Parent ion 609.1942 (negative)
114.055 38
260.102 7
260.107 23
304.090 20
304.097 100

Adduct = [2M-H]-
Formula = C14H15N3O5
Precursor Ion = C28H29N6O10-
Fragments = 114.055 C5H8NO2-
Smiles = n1c(-c2ccoc2)noc1CCC(=O)N1CCCC1C(=O)O
Instrument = Bruker timsTOF Pro 2
Collision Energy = stepped 20/40/60 eV
Ccs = 235.6
